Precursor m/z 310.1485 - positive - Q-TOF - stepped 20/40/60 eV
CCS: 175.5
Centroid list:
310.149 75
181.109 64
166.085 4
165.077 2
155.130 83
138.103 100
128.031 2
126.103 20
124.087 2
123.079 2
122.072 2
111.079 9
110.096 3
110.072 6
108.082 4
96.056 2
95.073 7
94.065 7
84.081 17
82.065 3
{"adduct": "[M+H]+", "formula": "C14H17F2N5O", "smiles": "CC(C)c1nnc(CNC(=O)Nc2cc(F)cc(F)c2)n1C"}
